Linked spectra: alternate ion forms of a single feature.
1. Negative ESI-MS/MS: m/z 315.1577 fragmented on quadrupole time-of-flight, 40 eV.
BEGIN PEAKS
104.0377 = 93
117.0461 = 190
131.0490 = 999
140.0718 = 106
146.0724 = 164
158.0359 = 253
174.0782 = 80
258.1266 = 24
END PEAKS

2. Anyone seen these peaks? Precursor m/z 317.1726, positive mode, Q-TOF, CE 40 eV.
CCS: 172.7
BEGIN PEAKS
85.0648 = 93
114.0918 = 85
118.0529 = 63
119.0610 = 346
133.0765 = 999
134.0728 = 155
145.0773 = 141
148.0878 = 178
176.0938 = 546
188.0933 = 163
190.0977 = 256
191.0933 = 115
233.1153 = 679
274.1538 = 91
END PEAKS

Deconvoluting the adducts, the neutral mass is 316.1650 from 315.1577 as [M-H]-, 316.1653 from 317.1726 as [M+H]+.
{"formula": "C15H20N6O2", "fragments": "from the [M-H]- precursor, 174.0782 C8H8N5-, 140.0718 C7H10NO2-, 117.0461 C7H5N2-", "smiles": "Cn1nnnc1-c1cccc(NC(=O)CNC(=O)C(C)(C)C)c1", "name": "2,2-dimethyl-N-({[3-(1-methyl-1H-1,2,3,4-tetrazol-5-yl)phenyl]carbamoyl}methyl)propanamide"}
